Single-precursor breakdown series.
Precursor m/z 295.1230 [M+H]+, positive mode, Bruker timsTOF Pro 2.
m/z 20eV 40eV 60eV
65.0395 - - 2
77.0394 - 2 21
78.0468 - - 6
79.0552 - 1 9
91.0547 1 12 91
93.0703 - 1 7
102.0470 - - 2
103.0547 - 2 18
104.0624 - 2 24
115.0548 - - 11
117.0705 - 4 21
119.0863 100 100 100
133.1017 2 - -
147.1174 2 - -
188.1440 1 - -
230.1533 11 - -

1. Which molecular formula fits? C13H18N4O2S
2. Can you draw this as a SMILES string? Cc1ccc(CS(=O)(=O)C(C)c2nnnn2C)cc1C
3. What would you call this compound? 5-{1-[(3,4-dimethylphenyl)methanesulfonyl]ethyl}-1-methyl-1H-1,2,3,4-tetrazole
